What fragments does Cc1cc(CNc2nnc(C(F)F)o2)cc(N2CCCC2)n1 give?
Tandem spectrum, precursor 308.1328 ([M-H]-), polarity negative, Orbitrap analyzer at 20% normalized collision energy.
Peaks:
133.0088[1.000]
268.1205[0.060] C14H14N5O-
288.1266[0.064] C14H15FN5O-
308.1330[0.311] C14H16F2N5O-
